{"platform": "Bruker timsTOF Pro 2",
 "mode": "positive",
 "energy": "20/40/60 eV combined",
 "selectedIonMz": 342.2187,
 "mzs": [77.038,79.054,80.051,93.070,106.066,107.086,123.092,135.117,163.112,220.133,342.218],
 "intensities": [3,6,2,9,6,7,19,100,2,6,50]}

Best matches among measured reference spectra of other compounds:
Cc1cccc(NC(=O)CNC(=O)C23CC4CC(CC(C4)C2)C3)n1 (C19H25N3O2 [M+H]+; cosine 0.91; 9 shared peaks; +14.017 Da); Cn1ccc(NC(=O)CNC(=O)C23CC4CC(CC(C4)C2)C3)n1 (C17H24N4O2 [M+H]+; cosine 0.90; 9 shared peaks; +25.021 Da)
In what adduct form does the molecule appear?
[M+H]+
Formula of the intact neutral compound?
C20H27N3O2
Exercise: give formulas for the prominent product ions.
220.133 C13H18NO2+; 135.117 C10H15+; 123.092 C7H11N2+; 107.086 C8H11+; 106.066 C7H8N+; 93.070 C7H9+; 79.054 C6H7+; 77.038 C6H5+
Known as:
2-[(adamantan-1-yl)formamido]-N-[1-(pyridin-3-yl)ethyl]acetamide
Q: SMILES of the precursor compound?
CC(NC(=O)CNC(=O)C12CC3CC(CC(C3)C1)C2)c1cccnc1
